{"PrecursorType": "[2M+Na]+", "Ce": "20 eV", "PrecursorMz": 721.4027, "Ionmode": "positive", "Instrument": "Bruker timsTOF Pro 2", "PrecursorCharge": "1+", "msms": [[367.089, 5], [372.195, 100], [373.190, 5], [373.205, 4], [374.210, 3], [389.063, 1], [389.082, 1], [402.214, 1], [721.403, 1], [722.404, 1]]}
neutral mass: 349.2053
formula: C20H28FNO3
fragments: 372.195 C20H28FNNaO3+
rdbe: 7
